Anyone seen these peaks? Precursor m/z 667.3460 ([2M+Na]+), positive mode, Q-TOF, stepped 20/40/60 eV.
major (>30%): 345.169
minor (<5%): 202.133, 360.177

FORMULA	C19H22N4O
FRAGMENTS	345.169 C19H22N4NaO+
SMILES	Cc1cc(C)n(CC2CCCN2C(=O)c2cc3ccccc3[nH]2)n1
NAME	2-{2-[(3,5-dimethyl-1H-pyrazol-1-yl)methyl]pyrrolidine-1-carbonyl}-1H-indole
